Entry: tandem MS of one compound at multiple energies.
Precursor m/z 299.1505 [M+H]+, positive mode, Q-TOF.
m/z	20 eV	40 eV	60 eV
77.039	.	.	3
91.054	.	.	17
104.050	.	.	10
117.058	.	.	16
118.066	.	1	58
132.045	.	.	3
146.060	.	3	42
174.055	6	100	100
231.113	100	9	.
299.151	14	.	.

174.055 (C10H8NO2+) becomes the base peak at high energy, while 231.113 (C13H15N2O2+) holds that role at low energy.
Formula	C16H18N4O2
Smiles	O=C1CCc2cc(C(=O)NCCCn3ccnc3)ccc2N1
Name	N-[3-(1H-imidazol-1-yl)propyl]-2-oxo-1,2,3,4-tetrahydroquinoline-6-carboxamide
